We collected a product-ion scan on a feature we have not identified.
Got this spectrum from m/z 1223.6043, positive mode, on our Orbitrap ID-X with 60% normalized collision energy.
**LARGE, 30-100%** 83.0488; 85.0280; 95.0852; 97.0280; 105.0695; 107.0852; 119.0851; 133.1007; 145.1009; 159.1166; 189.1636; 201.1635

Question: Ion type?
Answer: [M+H]+
Question: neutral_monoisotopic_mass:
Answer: 1222.5982
Question: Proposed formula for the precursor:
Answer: C58H95O27+
Question: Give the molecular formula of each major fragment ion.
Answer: 97.0280 C5H5O2+, 85.0280 C4H5O2+
Question: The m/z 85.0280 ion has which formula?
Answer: C4H5O2+
Question: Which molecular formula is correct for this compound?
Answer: C58H94O27
Question: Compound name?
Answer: Polygalasaponin V
Question: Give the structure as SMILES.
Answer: CC1OC(OC2C(OC(=O)C34CCC(C)(C)CC3C3=CCC5C6(C)CC(O)C(OC7OC(CO)C(O)C(O)C7O)C(C)(CO)C6CCC5(C)C3(C)CC4)OC(CO)C(O)C2O)C(O)C(OC2OCC(O)(CO)C2O)C1OC1OCC(O)C(O)C1O
Question: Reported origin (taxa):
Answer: Polygala japonica
